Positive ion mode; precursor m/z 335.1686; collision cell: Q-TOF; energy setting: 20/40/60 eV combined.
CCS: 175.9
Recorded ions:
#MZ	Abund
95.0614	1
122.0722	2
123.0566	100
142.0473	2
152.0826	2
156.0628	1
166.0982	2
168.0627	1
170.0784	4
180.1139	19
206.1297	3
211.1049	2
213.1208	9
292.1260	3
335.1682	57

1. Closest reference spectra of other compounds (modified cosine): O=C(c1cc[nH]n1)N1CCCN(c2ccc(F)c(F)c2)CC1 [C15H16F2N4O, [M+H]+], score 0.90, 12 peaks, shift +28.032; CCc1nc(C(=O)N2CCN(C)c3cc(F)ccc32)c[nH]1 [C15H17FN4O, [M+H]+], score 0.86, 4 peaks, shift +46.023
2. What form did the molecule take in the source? [M+H]+
3. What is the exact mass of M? 334.1605
4. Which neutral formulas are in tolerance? C17H20F2N4O (+2.4 ppm), C13H25F3O6 (+3.0 ppm), C16H30O3S2 (-6.9 ppm), C10H17F3N10 (+7.0 ppm), C19H23FO4 (+9.8 ppm); 38 CHNOPSFCl formulas within 10 ppm
5. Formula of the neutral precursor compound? C17H20F2N4O
6. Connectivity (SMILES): Cc1[nH]nc(C(=O)N2CCCN(c3ccc(F)c(F)c3)CC2)c1C
